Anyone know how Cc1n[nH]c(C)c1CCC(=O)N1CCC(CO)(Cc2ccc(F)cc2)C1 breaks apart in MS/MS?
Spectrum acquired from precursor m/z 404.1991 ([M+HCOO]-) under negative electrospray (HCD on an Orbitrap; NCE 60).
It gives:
m/z & intensidade \\
44.9977 & 999 \\
61.9878 & 211 \\
149.0763 & 73 \\
58.0293 & 49 \\
166.0980 & 31 \\
41.9982 & 26 \\
